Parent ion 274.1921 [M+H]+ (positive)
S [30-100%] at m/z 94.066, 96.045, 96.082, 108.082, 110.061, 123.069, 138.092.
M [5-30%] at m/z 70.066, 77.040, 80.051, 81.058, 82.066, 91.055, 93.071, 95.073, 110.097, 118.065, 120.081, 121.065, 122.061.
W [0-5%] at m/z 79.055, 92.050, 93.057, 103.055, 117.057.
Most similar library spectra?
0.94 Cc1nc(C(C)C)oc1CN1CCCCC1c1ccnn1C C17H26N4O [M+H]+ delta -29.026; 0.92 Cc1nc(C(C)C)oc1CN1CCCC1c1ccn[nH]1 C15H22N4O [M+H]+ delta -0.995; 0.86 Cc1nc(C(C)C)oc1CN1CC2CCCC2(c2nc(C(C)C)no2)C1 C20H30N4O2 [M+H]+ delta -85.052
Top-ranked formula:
C16H23N3O
Double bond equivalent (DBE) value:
7
Does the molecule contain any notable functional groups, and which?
tertiary amine; pyrrolidine
Structure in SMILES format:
Cc1nc(C(C)C)oc1CN1CCCC1c1ccc[nH]1
MS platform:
Bruker timsTOF Pro 2
CE:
60 eV
CCS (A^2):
167.6
